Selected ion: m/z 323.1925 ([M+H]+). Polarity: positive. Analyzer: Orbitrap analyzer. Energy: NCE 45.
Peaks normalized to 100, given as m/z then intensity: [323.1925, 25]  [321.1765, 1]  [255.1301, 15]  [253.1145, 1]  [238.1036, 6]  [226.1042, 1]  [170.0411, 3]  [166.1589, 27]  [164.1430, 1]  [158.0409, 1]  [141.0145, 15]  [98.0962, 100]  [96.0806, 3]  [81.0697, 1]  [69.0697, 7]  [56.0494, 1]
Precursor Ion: C18H25F2N2O+
Formula: C18H24F2N2O
Groups: amide, tertiary amine, benzene ring, piperidine, aryl fluoride
Smiles: O=C(NCC1CCN(C2CCCC2)CC1)c1c(F)cccc1F
